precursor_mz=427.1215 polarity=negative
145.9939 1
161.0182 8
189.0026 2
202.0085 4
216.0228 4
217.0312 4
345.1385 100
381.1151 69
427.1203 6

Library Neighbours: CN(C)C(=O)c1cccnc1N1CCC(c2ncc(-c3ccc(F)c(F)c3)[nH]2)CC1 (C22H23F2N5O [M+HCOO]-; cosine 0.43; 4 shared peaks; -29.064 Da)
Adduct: [M+HCOO]-
Neutral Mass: 382.1230
Candidate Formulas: C11H22ClF3N4O5 (+0.6 ppm), C17H23ClN4O2S (+0.7 ppm), C15H22N6O2S2 (-3.3 ppm), C12H20F6N4OS (-7.6 ppm), C9H24ClFN6O5S (+8.2 ppm); 143 CHNOPSFCl formulas within 10 ppm
Formula: C17H23ClN4O2S
Smiles: Cn1cc(C(=O)NCCN2CCOC(C)(C)C2)c(-c2ccc(Cl)s2)n1
Name: 3-(5-chlorothiophen-2-yl)-N-[2-(2,2-dimethylmorpholin-4-yl)ethyl]-1-methyl-1H-pyrazole-4-carboxamide
Instrument: Bruker timsTOF Pro 2
Collision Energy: stepped 20/40/60 eV
Ccs: 202.7
